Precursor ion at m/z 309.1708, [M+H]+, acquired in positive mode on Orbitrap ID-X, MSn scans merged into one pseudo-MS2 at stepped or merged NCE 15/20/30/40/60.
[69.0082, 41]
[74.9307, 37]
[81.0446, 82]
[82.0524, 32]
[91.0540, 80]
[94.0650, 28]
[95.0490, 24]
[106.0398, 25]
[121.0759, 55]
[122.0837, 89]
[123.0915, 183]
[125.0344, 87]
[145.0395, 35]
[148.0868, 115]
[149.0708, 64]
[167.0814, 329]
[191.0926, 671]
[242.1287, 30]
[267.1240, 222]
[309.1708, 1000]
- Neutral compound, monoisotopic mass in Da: 308.1637
- Formula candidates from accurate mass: C18H20N4O (-0.6 ppm), C18H28S2 (+0.9 ppm), C10H24N6O3S (+1.5 ppm), C15H29FOS2 (-2.8 ppm), C11H17FN10 (+4.4 ppm); 13 CHNOPSFCl formulas within 5 ppm
- Formula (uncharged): C18H20N4O
- List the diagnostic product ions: 91.0540 = benzyl/tropylium
- Substructures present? benzene ring; imidazole
- Enter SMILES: CC(Cc1noc(-c2cnc3n2CCCC3)n1)c1ccccc1
